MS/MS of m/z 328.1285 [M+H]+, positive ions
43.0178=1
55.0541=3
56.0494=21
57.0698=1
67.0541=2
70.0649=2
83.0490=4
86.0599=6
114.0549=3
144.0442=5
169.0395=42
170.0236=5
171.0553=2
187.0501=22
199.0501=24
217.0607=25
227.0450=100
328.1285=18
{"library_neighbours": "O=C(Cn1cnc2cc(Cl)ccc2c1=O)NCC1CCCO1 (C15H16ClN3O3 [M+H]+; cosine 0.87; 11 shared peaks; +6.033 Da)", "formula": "C17H17N3O4", "precursor_ion": "C17H18N3O4+", "smiles": "n1(CC(=O)NC2CCOCC2)cnc2c(oc3ccccc32)c1=O", "instrument": "Orbitrap ID-X", "collision_energy": "stepped or merged NCE 20/30/60"}
